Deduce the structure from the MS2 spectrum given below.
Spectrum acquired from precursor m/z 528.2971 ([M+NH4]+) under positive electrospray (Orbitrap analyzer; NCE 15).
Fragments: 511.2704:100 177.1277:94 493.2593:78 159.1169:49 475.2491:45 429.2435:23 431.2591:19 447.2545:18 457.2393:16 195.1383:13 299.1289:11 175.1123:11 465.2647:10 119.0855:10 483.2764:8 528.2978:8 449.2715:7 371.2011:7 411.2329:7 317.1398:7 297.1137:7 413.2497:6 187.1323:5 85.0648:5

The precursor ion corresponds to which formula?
C30H42NO7+
What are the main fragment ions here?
511.2704 C30H39O7+, 493.2593 C30H37O6+, 475.2491 C30H35O5+, 177.1277 C12H17O+, 159.1169 C12H15+
Which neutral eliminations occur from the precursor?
H3N (ammonia from the adduct) to 511.2704
Provide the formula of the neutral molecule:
C30H38O7
Predicted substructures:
lactone; ketone; alcohol
What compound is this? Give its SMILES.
C=C1C(=O)OC2CC(C)C3(O)C=C(C(C)=O)C4(CC3CC12)C(=O)OC1CC(C)C(CCC(C)=O)=CCC14
Which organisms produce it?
Xanthium strumarium, Xanthium pungens
